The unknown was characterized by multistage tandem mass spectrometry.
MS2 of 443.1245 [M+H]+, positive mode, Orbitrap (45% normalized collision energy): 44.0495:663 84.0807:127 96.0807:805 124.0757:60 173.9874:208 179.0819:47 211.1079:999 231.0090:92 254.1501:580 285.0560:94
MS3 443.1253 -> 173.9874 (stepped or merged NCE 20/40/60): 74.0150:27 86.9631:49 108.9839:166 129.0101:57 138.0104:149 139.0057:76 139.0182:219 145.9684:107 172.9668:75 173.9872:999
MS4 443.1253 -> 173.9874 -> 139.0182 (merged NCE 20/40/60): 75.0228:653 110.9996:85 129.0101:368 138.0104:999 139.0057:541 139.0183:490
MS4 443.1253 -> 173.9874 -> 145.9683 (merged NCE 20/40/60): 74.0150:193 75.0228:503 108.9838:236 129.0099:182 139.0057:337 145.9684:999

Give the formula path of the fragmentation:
C19H25Cl2N4O4+ -(C12H19N3O4)-> C7H6Cl2N+ -(Cl)-> C7H6ClN+
C19H25Cl2N4O4+ -(C12H19N3O4)-> C7H6Cl2N+ -(CH2N)-> C6H4Cl2+
Molecular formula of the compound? C19H24Cl2N4O4. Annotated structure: COCCN1C(=O)CN(C2CCN(CC(=O)Nc3ccc(Cl)c(Cl)c3)CC2)C1=O.
